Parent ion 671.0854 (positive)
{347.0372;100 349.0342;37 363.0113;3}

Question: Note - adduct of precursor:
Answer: [2M+Na]+
Question: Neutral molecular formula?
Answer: C15H11ClF2N2O2
Question: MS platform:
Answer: Bruker timsTOF Pro 2
Question: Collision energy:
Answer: 40 eV
Question: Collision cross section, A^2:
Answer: 229.9
